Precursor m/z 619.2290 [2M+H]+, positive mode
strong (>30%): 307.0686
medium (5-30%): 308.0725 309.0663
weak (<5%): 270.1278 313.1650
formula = C17H15N3O3
instrument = Bruker timsTOF Pro 2
collision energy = 20 eV
ccs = 235.2
